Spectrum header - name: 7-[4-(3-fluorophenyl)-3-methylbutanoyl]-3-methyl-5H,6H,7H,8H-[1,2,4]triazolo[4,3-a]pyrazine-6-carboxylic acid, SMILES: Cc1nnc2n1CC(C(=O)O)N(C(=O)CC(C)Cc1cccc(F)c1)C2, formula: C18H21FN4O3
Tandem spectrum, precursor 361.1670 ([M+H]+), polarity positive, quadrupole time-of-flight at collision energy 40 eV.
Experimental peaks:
-----
(83.029,4)
(84.054,2) (C3H6N3+)
(96.055,43) (C4H6N3+)
(109.046,100) (C7H6F+)
(122.076,3)
(137.072,2)
(137.079,6)
(139.098,61) (C6H11N4+)
(146.052,8) (C10H7F+)
(146.058,3)
(161.077,22) (C11H10F+)
(179.088,27) (C11H12FO+)
-----
CCS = 175.6
